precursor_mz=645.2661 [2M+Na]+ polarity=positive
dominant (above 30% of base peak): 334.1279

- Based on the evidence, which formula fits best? C16H17N5O2
- Write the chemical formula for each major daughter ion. 334.1279 C16H17N5NaO2+
- Sum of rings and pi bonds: 11
- Which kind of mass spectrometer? Bruker timsTOF Pro 2
- CE: 40 eV
- Collision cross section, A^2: 245.7
